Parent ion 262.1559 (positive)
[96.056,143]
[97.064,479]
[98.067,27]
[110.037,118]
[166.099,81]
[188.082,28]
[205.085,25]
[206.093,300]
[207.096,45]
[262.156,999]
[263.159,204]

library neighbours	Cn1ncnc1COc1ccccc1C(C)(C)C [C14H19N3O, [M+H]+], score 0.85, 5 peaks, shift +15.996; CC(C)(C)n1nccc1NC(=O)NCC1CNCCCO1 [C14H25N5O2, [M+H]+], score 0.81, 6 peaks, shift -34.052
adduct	[M+H]+
neutral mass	261.1477
candidate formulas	C7H19N9S (+0.8 ppm), C12H24NO3P (-2.9 ppm), C14H19N3O2 (+3.4 ppm), C13H24ClNO2 (-3.6 ppm); 9 CHNOPSFCl formulas within 10 ppm
formula	C14H19N3O2
fragments	206.093 C10H12N3O2+, 110.037 C4H4N3O+, 97.064 C6H9O+, 96.056 C4H6N3+
groups	benzene ring
smiles	CC(C)COc1ccc(OCc2ncnn2C)cc1
name	1-methyl-5-{[4-(2-methylpropoxy)phenoxy]methyl}-1H-1,2,4-triazole
instrument	Bruker timsTOF Pro 2
collision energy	20 eV
ccs	171.5
